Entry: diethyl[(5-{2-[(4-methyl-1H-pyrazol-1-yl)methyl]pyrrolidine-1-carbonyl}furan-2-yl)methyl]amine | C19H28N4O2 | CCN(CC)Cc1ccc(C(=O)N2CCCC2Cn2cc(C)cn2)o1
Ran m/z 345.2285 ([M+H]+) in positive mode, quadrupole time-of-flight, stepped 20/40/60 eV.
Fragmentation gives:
strong (>30%): 109.029 [C6H5O2+] 192.102 [C11H14NO2+] 272.140 [C15H18N3O2+]
medium (5-30%): 81.034 [C5H5O+] 95.013 [C5H3O2+] 108.021 162.095 178.087 [C10H12NO2+] 263.176 [C15H23N2O2+] 345.229 [C19H29N4O2+]
weak (<5%): 80.026 82.065 [C5H8N+] 95.061 [C5H7N2+] 124.076 [C7H10NO+] 134.097 [C9H12N+] 147.092 [C9H11N2+] 152.108 [C9H14NO+] 191.095
